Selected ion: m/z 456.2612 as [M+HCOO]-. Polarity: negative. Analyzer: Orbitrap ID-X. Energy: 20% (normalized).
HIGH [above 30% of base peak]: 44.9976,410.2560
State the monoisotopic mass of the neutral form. 411.2634. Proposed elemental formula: C23H33N5O2. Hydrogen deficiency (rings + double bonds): 10. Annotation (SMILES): CCCNc1cc(N2CCC(CCC(=O)Nc3ccc(OCC)cc3)CC2)ncn1.
